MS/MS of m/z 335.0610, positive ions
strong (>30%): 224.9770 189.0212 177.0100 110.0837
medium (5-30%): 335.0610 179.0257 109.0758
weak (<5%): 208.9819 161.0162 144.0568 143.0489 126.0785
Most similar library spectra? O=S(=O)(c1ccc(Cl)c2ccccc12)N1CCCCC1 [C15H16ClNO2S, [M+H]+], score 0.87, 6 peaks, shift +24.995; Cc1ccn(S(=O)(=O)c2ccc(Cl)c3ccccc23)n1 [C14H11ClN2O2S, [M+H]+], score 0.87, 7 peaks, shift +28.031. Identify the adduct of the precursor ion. [M+H]+. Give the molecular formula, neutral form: C16H15ClN2O2S. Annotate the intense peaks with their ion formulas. 224.9770 C10H6ClO2S+, 110.0837 C6H10N2+, 109.0758 C6H9N2+. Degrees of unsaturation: 10. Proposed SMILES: n1(S(=O)(=O)c2ccc(Cl)c3ccccc23)cc(C)nc1CC. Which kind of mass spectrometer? Orbitrap ID-X. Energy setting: NCE 30.
